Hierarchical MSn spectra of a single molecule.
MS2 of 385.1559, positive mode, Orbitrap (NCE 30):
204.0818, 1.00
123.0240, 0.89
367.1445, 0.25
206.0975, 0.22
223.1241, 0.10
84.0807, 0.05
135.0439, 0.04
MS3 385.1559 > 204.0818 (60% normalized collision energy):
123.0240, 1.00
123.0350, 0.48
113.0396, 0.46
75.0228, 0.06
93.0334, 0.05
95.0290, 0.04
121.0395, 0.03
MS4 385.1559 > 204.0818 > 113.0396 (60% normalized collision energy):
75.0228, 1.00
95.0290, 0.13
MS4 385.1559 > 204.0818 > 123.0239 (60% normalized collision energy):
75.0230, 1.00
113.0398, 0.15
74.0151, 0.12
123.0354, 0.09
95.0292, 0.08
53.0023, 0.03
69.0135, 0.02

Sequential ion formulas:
C21H22FN2O4+ -(C9H11NO3)-> C12H11FNO+ -(C5H7N)-> C7H4FO+
adduct	[M+H]+
formula	C21H21FN2O4
smiles	O=C(Cc1cccc(C(=O)O)c1)NC1CCN(C(=O)c2ccccc2F)CC1
